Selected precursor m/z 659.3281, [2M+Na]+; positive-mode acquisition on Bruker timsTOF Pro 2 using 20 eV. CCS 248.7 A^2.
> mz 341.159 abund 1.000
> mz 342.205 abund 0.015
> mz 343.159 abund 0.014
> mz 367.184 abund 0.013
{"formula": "C16H22N4O3"}
